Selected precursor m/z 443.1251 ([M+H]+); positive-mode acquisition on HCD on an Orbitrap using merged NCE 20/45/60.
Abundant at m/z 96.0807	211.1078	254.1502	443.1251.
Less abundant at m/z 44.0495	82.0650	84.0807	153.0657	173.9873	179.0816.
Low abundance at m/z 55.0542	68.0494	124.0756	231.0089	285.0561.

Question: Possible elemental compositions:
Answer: C19H24Cl2N4O4 (+0.8 ppm), C20H24FO8P (-3.3 ppm), C16H20F5N4O3P (-3.4 ppm), C12H26ClF3N6O2S2 (-4.8 ppm); 161 CHNOPSFCl formulas within 5 ppm
Question: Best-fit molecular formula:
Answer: C19H24Cl2N4O4
Question: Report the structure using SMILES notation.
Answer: c1cc(NC(=O)CN2CCC(N3CC(=O)N(CCOC)C3=O)CC2)cc(Cl)c1Cl
